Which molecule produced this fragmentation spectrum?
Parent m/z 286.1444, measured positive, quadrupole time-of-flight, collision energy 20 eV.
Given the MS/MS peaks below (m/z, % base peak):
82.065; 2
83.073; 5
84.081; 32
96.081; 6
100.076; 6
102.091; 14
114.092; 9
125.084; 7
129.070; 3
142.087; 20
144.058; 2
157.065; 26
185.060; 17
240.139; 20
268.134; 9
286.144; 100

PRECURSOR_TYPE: [M+H]+. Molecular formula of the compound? C17H19NO3. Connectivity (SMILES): O=C(COc1ccc2ccccc2c1)N1CCCC(O)C1.
